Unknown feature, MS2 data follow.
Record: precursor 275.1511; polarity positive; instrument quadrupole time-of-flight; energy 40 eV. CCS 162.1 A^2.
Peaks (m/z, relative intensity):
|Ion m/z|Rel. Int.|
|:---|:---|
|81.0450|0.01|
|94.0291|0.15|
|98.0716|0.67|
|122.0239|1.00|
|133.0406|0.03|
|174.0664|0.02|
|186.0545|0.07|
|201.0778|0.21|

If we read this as [M+H]+, the neutral should be 275.1511 - 1.0073 = 274.1438 Da.
10 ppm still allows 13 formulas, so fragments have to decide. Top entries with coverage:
C11H19FN4O3 -1.1 ppm, 50%
C12H23N2O3P -2.9 ppm, 51%
C14H18N4O2 +3.1 ppm, 100%
C9H19ClN8 +6.2 ppm, 100%
C13H22O6 +8.0 ppm, 44%
Fragment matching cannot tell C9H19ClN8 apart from C14H18N4O2; the correct formula is C14H18N4O2 (+3.1 ppm, RDBE 8).
Assigned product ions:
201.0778 C10H9N4O+, loss of C4H10O
122.0239 C6H4NO2+, loss of C8H15N3
98.0716 C4H8N3+, loss of C10H11NO2
94.0291 C5H4NO+, loss of C9H15N3O
These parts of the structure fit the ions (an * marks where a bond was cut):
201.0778 *c1ncccc1C(=O)Nc1cc(C)nn1*
122.0239 *C(=O)c1cccnc1O
98.0716 *Nc1cc(C)nn1*
94.0291 *c1cccnc1O
With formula C14H18N4O2, the structure that explains the spectrum is Cc1cc(NC(=O)c2cccnc2O)n(C(C)(C)C)n1.
